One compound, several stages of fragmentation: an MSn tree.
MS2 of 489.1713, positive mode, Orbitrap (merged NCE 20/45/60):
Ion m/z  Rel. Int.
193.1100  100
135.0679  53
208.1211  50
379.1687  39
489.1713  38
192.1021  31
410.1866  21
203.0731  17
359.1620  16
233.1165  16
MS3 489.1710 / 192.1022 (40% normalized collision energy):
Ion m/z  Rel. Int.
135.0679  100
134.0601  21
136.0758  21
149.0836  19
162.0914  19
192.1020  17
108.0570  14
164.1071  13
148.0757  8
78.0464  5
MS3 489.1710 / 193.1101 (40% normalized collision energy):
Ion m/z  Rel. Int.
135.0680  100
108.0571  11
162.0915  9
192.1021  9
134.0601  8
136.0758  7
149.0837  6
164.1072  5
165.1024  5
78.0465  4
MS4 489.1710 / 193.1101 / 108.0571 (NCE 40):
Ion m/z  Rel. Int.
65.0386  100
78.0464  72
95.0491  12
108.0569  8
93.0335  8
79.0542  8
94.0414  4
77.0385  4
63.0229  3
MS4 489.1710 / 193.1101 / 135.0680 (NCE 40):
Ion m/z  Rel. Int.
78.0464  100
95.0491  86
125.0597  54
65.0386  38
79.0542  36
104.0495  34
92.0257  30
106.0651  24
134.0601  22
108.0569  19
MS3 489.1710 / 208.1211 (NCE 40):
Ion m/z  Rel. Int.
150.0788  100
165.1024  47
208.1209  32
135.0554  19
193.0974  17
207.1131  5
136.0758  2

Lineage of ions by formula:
C22H26FN6O4S+, minus C11H12FN5O2S gives C11H14NO2+
1. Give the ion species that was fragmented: [M+H]+
2. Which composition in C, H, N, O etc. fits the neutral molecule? C22H25FN6O4S
3. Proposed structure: COc1cc(N2CCOCC2)ccc1Nc1ncc(F)c(Nc2ccccc2NS(C)(=O)=O)n1
